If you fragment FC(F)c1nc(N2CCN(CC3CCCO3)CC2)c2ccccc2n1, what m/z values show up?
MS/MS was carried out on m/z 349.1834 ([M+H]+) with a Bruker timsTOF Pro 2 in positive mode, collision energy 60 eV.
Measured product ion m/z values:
**tall (over 30%)** 129.045 / 155.061 / 222.084 / 248.100
**medium (5 to 30%)** 102.034 / 179.042 / 182.072 / 202.078
CCS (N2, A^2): 179.7
